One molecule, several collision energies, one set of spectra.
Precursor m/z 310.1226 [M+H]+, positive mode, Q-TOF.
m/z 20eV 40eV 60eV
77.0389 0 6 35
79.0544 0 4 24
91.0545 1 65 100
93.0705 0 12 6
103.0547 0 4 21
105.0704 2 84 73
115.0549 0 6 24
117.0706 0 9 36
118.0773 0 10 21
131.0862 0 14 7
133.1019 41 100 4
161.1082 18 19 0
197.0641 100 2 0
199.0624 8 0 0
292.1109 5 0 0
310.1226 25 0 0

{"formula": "C14H19N3O3S", "smiles": "Cc1noc(CNS(=O)(=O)c2ccc(C(C)(C)C)cc2)n1"}
